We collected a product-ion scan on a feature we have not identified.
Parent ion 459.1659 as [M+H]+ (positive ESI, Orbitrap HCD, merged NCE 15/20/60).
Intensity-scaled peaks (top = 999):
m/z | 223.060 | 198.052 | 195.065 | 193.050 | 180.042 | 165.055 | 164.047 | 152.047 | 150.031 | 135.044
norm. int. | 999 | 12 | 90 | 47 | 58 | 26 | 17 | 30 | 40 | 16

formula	C24H26O9
class	Benzene and substituted derivatives / Benzophenones
smiles	COC(=O)c1cc(OC)cc(OC)c1C(=O)c1c(OC)cc2c(c1O)C1CCCC(C)(O2)O1
